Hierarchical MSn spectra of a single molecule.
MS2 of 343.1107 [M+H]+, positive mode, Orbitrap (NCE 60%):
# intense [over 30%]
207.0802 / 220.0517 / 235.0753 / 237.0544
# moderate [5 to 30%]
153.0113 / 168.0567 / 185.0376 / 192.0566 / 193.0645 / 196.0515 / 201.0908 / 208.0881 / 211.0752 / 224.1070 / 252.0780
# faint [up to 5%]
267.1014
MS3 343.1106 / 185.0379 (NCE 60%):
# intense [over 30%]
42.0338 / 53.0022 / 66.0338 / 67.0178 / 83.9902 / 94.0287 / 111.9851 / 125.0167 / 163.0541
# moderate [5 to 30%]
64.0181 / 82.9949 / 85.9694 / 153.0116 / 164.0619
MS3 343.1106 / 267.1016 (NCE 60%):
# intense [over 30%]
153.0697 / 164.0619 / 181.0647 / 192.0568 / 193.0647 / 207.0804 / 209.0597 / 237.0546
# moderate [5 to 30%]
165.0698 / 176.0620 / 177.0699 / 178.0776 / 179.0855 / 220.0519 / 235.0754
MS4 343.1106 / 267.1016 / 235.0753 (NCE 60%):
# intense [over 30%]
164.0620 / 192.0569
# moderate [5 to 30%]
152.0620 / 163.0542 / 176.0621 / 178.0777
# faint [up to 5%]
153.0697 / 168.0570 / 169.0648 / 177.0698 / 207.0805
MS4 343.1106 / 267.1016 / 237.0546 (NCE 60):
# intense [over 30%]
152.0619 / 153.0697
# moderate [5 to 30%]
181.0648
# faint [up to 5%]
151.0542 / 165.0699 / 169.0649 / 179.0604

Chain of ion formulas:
C18H19N2O3S+, minus C11H10O gives C7H9N2O2S+
C18H19N2O3S+, minus CH4N2S gives C17H15O3+, minus CH4O gives C16H11O2+
C18H19N2O3S+, minus CH4N2S gives C17H15O3+, minus C2H6 gives C15H9O3+
formula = C18H18N2O3S
smiles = COC(=O)C1=C(C)NC(=S)NC1c1ccc(OC)c2ccccc12
